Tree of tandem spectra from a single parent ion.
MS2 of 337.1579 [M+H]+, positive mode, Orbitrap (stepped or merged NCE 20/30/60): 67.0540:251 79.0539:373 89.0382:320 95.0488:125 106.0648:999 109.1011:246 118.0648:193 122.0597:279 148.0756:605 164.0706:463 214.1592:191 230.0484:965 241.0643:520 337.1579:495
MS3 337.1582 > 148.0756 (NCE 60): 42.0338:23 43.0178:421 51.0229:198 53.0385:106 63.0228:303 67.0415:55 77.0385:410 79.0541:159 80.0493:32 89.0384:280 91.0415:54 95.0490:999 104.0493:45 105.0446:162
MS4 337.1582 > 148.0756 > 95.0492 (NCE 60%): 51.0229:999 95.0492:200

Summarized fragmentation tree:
C17H25N2O3S+ -(C8H15NO2S)-> C9H10NO+ -(C3H3N)-> C6H7O+
Formula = C17H24N2O3S
Smiles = CC(=O)NCc1ccc(S(=O)(=O)N2CC3(CCCCC3)C2)cc1
